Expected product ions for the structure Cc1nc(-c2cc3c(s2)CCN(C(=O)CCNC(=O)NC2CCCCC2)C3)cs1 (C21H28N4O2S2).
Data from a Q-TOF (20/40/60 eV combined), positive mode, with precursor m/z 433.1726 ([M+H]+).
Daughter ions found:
peakList = {100.1125: 6, 135.0267: 6, 178.9985: 6, 187.0454: 9, 194.0097: 5, 197.1287: 8, 208.0254: 52, 210.0235: 7, 220.0253: 37, 222.0288: 7, 237.0519: 39, 239.0529: 6, 261.0522: 5, 263.0328: 4, 279.0624: 8, 291.0628: 17, 308.0892: 100, 310.0866: 12, 334.0680: 21, 433.1725: 8}
